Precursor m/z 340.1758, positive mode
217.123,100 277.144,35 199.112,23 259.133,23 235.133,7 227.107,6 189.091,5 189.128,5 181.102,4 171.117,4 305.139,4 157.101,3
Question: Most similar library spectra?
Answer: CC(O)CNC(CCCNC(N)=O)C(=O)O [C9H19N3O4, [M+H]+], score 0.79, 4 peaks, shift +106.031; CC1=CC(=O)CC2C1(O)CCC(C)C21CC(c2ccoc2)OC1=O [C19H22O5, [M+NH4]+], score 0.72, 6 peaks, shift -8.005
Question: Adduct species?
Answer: [M+NH4]+
Question: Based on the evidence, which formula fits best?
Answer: C17H22O6
Question: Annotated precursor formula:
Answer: C17H26NO6+
Question: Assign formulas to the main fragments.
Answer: 277.144 C16H21O4+, 217.123 C14H17O2+, 199.112 C14H15O+
Question: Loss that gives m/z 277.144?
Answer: CH5NO2
Question: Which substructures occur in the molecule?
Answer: ester, lactone, alcohol
Question: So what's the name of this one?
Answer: Solstitialin A 13-acetate
Question: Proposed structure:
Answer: C=C1CCC2C(OC(=O)C2(O)COC(C)=O)C2C(=C)C(O)CC12
Question: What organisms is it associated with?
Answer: Centaurea solstitialis
Question: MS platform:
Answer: Orbitrap ID-X
Question: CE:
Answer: 20% (normalized)
